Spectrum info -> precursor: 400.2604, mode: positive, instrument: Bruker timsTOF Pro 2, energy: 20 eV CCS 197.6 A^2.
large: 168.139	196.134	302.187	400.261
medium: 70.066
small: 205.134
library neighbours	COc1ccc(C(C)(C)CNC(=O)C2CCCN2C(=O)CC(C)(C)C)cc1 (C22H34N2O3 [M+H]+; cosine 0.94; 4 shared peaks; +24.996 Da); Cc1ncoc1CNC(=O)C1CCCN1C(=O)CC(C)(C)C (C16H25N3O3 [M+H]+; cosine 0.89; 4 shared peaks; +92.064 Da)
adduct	[M+H]+
neutral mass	399.2522
formula	C23H33N3O3
fragments	302.187 C17H24N3O2+; 196.134 C11H18NO2+; 168.139 C10H18NO+; 70.066 C4H8N+
name	N-(1-benzoylpiperidin-4-yl)-1-(3,3-dimethylbutanoyl)pyrrolidine-2-carboxamide
smiles	CC(C)(C)CC(=O)N1CCCC1C(=O)NC1CCN(C(=O)c2ccccc2)CC1
